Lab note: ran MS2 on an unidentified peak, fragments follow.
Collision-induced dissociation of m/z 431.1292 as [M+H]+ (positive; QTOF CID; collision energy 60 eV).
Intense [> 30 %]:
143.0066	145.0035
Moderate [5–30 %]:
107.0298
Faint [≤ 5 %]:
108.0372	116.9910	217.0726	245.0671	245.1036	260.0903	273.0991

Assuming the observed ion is [M+H]+, M is 431.1292 - 1.0073 = 430.1219 Da.
The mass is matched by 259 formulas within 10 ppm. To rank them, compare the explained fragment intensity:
C18H21ClF2N4O4 0.0 ppm, 100%
C17H21F3N6S2 -0.5 ppm, 100%
C21H20ClFN4O3 +2.6 ppm, 100%
Coverage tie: C21H20ClFN4O3 and C17H21F3N6S2. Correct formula C21H20ClFN4O3, mass error +2.6 ppm, RDBE 13.
How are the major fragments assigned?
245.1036 C12H13N4O2+, loss of C9H8ClFO
143.0066 C7H5ClF+, loss of C14H16N4O3
108.0372 C7H5F+, loss of C14H16ClN4O3
107.0298 C7H4F+, loss of C14H17ClN4O3
Likely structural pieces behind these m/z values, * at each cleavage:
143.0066 *Cc1ccc(F)cc1Cl
108.0372 *Cc1ccc(F)cc1*
107.0298 *Cc1ccc(F)cc1*
Pretty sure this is CCCc1nc2c3cc(OC)c(OC)cc3n(Cc3ccc(F)cc3Cl)c(=O)n2n1 - formula checks out as C21H20ClFN4O3.
